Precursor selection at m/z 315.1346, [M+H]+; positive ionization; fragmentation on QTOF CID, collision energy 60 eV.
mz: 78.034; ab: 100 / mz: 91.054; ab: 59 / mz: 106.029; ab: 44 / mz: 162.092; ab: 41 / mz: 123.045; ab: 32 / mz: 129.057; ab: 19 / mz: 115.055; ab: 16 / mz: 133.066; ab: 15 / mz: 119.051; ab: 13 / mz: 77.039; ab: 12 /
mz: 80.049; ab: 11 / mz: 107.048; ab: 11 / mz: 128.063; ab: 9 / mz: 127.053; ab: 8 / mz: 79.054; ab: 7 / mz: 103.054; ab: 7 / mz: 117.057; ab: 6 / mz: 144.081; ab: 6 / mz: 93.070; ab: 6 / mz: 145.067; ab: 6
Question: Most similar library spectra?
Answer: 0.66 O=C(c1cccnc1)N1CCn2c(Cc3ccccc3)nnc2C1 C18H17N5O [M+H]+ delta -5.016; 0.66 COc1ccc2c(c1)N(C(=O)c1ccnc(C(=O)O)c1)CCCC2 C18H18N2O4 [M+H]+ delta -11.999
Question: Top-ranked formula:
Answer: C17H18N2O4
Question: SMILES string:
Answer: CCc1ccc(C2CCCN2C(=O)c2ccc(C(=O)O)nc2)o1
